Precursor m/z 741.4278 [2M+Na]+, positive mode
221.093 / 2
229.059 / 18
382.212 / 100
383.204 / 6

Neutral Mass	359.2209
Formula	C20H29N3O3
Precursor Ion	C40H58N6NaO6+
Smiles	C(=O)(NCc1cccc(OCC(N)=O)c1)N1CCC(C2CCCC2)CC1
Instrument	Bruker timsTOF Pro 2
Collision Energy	60 eV
Ccs	276.7
